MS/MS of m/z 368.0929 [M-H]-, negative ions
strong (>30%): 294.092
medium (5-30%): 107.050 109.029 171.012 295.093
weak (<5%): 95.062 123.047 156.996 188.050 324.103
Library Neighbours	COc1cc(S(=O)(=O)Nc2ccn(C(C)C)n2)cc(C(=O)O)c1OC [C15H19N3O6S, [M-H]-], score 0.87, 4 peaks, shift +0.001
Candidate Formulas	C10H18Cl2FN9O (+1.7 ppm), C15H19N3O6S (+2.0 ppm), C15H20ClN5O2S (-6.6 ppm), C15H26Cl2NO3P (-6.9 ppm), C19H11N7O2 (+7.5 ppm); 122 CHNOPSFCl formulas within 10 ppm
Formula	C15H19N3O6S
Fragments	324.103 C14H18N3O4S-, 294.092 C13H16N3O3S-, 188.050 C6H10N3O2S-, 171.012 C7H7O3S-, 107.050 C7H7O-
Rdbe	8
Groups	carboxylic acid; methoxy; sulfonamide; benzene ring; pyrazole
Smiles	COc1cc(S(=O)(=O)NCc2cc(C)nn2C)cc(C(=O)O)c1OC
Name	5-{[(1,3-dimethyl-1H-pyrazol-5-yl)methyl]sulfamoyl}-2,3-dimethoxybenzoic acid
Instrument	Bruker timsTOF Pro 2
Collision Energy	20/40/60 eV combined
Ccs	187.8
